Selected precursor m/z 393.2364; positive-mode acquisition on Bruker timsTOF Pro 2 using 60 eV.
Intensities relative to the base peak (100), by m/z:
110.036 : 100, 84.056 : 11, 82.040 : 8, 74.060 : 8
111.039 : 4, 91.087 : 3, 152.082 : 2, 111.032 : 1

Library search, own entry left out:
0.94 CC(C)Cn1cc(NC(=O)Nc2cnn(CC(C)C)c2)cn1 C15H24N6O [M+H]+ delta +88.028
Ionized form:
[M+H]+
Assigned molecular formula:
C17H28N8O3
Key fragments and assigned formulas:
110.036 C4H4N3O+; 84.056 C3H6N3+; 82.040 C3H4N3+
Hydrogen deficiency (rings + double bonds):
8
What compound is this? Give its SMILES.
CC(C)n1nccc1NC(=O)NCC(O)CNC(=O)Nc1ccnn1C(C)C
